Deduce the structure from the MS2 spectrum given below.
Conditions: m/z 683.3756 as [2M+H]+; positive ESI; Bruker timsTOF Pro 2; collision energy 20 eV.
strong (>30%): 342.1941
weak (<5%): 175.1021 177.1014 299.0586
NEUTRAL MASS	341.1852
PRECURSOR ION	C36H47N10O4+
FRAGMENTS	342.1941 C18H24N5O2+
FORMULA	C18H23N5O2
RDBE	10
GROUPS	urea, pyridine, morpholine
SMILES	CC(NC(=O)NCc1ccc(N2CCOCC2)nc1)c1ccccn1
